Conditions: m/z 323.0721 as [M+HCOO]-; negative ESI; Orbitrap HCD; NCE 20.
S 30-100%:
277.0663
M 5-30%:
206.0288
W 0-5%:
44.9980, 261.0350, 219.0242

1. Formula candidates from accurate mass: C11H11FN6S (-3.9 ppm), C11H8F2N6O (+4.1 ppm), C13H14N2O3S (+5.0 ppm); 22 CHNOPSFCl formulas within 5 ppm
2. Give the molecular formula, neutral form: C13H14N2O3S
3. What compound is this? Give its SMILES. CC1(O)CN(C(=O)c2ccc3c(c2)NC(=O)CS3)C1
